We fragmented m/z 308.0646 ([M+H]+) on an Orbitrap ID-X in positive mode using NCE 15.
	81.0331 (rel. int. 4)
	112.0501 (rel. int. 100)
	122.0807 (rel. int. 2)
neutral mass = 307.0569
formula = C9H14N3O7P
fragments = 112.0501 C4H6N3O+, 81.0331 C5H5O+
groups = alcohol, phosphate, pyrimidine
smiles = Nc1ccn(C2CC(O)C(COP(=O)(O)O)O2)c(=O)n1
name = [(2R,3S,5R)-3-hydroxy-5-(2-hydroxy-4-iminopyrimidin-1-yl)oxolan-2-yl]methyl dihydrogen phosphate
main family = Enterobacteriaceae
